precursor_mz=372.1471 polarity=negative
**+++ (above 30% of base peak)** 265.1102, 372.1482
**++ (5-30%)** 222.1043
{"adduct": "[M-H]-", "candidate_formulas": "C21H19N5O2 (+1.3 ppm), C15H26F3NO4S (+2.4 ppm), C11H26ClFN7O2P (-3.9 ppm), C18H29ClNO3P (-8.0 ppm); 73 CHNOPSFCl formulas within 10 ppm", "formula": "C21H19N5O2", "groups": "amide; benzene ring; pyridine; pyrazole", "smiles": "CCn1ncc2c(C(=O)NCc3ccc(O)nc3)cc(-c3ccccc3)nc21", "instrument": "Bruker timsTOF Pro 2", "collision_energy": "20 eV", "ccs": "200.4"}
